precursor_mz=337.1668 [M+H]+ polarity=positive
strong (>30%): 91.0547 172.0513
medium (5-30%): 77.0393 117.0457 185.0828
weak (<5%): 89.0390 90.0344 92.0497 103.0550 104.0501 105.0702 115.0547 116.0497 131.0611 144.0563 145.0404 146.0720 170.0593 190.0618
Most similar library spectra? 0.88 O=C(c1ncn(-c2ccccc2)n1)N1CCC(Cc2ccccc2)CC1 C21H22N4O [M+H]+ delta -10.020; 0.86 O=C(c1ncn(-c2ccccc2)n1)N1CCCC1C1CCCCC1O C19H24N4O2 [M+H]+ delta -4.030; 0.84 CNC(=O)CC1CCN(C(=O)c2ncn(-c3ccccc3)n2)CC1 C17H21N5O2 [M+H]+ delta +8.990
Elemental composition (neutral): C19H20N4O2
Identify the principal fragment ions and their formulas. 185.0828 C10H9N4+, 172.0513 C9H6N3O+, 115.0547 C9H7+, 91.0547 C7H7+, 77.0393 C6H5+
Deduced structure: CN(C(=O)c1ncn(-c2ccccc2)n1)C(CO)Cc1ccccc1
Instrument: Bruker timsTOF Pro 2
Energy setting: 60 eV
